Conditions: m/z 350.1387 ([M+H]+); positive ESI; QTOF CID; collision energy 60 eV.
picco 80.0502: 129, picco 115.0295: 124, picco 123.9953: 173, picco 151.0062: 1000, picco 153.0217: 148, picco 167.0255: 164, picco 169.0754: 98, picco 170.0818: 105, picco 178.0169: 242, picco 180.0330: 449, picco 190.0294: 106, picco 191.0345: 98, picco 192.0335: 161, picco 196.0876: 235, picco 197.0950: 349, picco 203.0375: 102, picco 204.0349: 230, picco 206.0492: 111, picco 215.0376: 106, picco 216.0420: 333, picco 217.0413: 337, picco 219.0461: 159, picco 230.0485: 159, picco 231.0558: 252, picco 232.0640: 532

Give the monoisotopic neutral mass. 349.1306. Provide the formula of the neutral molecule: C16H20ClN5O2. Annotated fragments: 232.0640 C12H11ClN3+; 180.0330 C8H7ClN3+; 151.0062 C7H4ClN2+. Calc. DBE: 9. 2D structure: COCCN1C(=O)NC2CN(c3ncc(Cl)c(C)c3C#N)CCC21.
